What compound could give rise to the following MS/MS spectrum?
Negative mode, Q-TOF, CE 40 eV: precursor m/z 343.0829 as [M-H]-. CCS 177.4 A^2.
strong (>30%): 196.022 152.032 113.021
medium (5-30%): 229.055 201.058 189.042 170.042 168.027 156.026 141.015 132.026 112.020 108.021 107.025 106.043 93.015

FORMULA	C14H12F4N4O2
SMILES	O=C(CNC(=O)c1ccc(F)c(F)c1)Nc1cnn(CC(F)F)c1
